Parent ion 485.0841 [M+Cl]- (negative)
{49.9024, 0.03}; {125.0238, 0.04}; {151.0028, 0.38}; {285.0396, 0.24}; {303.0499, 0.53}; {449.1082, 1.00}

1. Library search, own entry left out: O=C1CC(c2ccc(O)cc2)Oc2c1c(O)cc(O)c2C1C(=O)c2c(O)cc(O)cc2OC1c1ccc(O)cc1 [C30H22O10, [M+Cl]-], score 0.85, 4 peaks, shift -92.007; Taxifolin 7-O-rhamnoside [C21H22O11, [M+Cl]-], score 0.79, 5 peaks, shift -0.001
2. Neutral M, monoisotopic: 450.1162
3. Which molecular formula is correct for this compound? C21H22O11
4. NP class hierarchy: Shikimates and Phenylpropanoids > Flavonoids
5. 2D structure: CC1OC(OC2C(=O)c3c(O)cc(O)cc3OC2c2ccc(O)c(O)c2)C(O)C(O)C1O
6. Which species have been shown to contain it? Smilax glabra, Vitis vinifera and 20 more
7. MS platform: Orbitrap ID-X
8. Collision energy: NCE 20
